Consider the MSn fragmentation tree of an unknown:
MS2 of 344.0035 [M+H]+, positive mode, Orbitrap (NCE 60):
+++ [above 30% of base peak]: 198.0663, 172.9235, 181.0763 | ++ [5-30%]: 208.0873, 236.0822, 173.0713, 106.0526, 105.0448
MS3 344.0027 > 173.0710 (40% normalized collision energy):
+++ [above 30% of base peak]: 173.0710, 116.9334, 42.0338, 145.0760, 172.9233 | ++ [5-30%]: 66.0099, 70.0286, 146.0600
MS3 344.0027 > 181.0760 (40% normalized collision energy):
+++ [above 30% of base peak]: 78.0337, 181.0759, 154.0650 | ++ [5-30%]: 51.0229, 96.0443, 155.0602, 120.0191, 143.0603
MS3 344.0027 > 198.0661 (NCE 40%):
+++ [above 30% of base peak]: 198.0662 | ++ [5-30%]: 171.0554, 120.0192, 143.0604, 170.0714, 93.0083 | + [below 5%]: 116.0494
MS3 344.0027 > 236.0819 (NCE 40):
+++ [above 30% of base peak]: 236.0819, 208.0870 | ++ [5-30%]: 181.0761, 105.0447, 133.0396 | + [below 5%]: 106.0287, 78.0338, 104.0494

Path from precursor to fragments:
C15H11BrN3O2+ -(C4H3BrO)-> C11H8N3O+
C15H11BrN3O2+ -(CHBrO)-> C14H10N3O+
1. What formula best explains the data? C15H10BrN3O2
2. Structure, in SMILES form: n1cc(NC(=O)c2ccc(Br)o2)cnc1-c1ccccc1
